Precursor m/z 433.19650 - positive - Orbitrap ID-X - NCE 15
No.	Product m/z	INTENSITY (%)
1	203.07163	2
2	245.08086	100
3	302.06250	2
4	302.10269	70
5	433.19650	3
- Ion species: [M+H]+
- So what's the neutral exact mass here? 432.1897
- Formula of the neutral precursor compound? C22H28N2O7
- Which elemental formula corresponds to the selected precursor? C22H29N2O7+
- Which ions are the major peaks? 302.10269 C16H16NO5+; 245.08086 C14H13O4+
- Compound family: Carboxylic acids and derivatives
- Notes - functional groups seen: carboxylic acid, amide, phenol, benzene ring
- Which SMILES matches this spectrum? Cc1c(CCC(=O)NCC(=O)NC(CC(C)C)C(=O)O)c(=O)oc2c(C)c(O)ccc12
- Substance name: EiM07-28458
